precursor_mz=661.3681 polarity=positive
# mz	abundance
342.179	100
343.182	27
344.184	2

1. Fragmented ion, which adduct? [2M+Na]+
2. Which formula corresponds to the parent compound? C17H25N3O3
3. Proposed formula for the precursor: C34H50N6NaO6+
4. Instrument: Bruker timsTOF Pro 2
5. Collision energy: 20/40/60 eV combined
6. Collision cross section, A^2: 248.0
